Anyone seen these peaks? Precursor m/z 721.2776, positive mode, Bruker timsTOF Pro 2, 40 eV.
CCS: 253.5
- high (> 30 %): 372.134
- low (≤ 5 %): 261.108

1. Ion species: [2M+Na]+
2. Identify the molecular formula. C17H20FN3O4
3. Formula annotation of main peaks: 372.134 C17H20FN3NaO4+
